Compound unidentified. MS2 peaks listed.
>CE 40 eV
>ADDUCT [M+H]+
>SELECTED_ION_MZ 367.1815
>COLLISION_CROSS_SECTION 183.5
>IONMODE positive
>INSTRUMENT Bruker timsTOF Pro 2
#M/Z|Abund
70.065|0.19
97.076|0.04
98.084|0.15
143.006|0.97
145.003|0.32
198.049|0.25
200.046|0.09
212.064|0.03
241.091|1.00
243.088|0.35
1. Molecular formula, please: C17H24ClFN6
2. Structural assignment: CC(C)(C)n1nnnc1CN1CCN(Cc2ccc(F)cc2Cl)CC1
